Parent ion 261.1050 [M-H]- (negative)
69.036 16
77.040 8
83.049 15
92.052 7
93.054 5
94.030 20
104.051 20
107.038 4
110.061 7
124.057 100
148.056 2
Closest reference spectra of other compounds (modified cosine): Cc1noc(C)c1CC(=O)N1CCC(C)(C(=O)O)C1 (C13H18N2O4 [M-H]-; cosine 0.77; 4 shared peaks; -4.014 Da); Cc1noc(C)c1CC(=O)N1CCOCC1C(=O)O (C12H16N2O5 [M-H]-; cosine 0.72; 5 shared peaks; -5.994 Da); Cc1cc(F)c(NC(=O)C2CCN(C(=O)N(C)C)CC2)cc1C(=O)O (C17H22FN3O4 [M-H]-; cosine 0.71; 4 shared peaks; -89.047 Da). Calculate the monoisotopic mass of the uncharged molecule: 262.1118. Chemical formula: C14H15FN2O2. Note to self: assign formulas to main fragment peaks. 124.057 C7H7FN-; 104.051 C7H6N-; 94.030 C5H4NO-. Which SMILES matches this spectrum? Cc1ccc(NC(=O)Cc2c(C)noc2C)cc1F. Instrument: Bruker timsTOF Pro 2. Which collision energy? 60 eV. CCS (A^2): 162.6.
